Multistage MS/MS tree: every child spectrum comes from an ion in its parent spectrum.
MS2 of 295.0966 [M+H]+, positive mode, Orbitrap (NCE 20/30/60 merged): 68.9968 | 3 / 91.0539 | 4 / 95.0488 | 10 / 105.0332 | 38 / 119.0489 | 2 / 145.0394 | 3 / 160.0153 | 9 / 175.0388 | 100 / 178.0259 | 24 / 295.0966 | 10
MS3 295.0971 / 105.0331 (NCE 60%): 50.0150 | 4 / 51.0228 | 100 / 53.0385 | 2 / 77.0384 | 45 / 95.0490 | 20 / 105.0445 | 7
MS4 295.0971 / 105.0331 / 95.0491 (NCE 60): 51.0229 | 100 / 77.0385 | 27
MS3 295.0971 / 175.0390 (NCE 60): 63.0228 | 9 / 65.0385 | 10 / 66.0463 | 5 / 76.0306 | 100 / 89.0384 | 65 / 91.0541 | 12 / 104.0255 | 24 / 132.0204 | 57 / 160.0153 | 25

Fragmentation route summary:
C18H15O4+, minus C11H10O3 gives C7H5O+
C18H15O4+, minus C8H8O gives C10H7O3+
1. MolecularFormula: C18H14O4
2. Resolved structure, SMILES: COc1c(C(=O)CC(=O)c2ccccc2)ccc2occc12
3. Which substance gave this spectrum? Pongamol
4. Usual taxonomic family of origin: Fabaceae
